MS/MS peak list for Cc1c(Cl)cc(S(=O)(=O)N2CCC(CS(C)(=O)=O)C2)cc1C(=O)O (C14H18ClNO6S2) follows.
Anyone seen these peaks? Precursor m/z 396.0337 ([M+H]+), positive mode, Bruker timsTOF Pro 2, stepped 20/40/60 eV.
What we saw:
Peak|m/z|RA
1|89.039|10
2|113.016|11
3|125.016|15
4|153.011|48
5|169.005|26
6|216.972|15
7|378.024|100
8|396.034|12
CCS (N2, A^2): 182.7
